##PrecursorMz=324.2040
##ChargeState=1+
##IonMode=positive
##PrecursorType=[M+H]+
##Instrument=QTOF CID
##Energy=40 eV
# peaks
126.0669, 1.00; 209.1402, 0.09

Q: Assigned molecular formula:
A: C15H25N5O3
Q: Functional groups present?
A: amide; lactam
Q: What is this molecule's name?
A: N-{1-[(1,4-dimethyl-5-oxo-4,5-dihydro-1H-1,2,4-triazol-3-yl)methyl]-2-oxoazepan-3-yl}-2-methylpropanamide
Q: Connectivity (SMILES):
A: CC(C)C(=O)NC1CCCCN(Cc2nn(C)c(=O)n2C)C1=O
